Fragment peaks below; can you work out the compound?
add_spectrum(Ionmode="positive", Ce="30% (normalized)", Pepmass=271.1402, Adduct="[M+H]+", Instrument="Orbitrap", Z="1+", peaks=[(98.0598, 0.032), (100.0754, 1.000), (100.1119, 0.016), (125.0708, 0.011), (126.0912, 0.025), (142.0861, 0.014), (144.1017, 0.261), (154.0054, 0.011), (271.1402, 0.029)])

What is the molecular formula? C11H18N4O4. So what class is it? Imidazoles. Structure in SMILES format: O=[N+]([O-])c1cnc(C)n1CC(O)CN1CCOCC1. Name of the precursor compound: Morinidazole (R enantiomer).
